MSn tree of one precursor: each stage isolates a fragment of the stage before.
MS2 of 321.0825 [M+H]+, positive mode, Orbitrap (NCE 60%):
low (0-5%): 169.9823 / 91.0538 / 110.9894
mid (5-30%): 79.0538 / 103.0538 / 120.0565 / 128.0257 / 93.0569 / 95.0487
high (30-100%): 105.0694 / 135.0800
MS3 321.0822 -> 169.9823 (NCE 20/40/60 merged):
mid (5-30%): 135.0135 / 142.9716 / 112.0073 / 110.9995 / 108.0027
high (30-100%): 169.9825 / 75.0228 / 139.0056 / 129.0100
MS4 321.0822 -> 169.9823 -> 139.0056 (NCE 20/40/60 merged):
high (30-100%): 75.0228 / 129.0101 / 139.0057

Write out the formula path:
C16H18ClN2OS+ -(C9H13NO)-> C7H5ClNS+
- Which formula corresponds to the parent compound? C16H17ClN2OS
- Connectivity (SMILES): COc1ccc(CCNC(=S)Nc2cccc(Cl)c2)cc1
